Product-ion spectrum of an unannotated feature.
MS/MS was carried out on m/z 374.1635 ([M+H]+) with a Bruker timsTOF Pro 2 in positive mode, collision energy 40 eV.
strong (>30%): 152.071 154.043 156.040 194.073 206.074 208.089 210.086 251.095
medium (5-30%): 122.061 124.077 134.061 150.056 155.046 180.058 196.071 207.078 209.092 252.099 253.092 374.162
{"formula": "C20H24ClN3O2", "smiles": "Cc1ccc(Cl)cc1N1CCC(CNC(=O)c2noc3c2CCCC3)C1"}
